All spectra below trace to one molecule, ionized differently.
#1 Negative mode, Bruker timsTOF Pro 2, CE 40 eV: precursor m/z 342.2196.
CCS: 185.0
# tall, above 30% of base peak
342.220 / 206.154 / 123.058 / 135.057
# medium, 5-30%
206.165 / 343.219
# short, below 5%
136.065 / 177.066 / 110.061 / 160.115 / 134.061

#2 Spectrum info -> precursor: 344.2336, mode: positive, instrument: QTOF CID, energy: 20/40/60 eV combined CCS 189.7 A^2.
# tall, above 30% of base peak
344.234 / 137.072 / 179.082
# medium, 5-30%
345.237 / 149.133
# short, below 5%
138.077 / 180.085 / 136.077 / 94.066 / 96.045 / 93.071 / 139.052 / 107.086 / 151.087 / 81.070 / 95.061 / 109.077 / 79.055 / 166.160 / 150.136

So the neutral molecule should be 343.2269 from 342.2196 as [M-H]-; 343.2263 from 344.2336 as [M+H]+.
- Identify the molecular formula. C20H29N3O2
- Note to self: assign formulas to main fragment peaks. from the [M+H]+ precursor, 179.082 C9H11N2O2+, 149.133 C11H17+, 137.072 C7H9N2O+
- Any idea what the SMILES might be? Cc1nc(=O)[nH]c(C)c1CCC(=O)NCC1C2CC3CC(C2)CC1C3
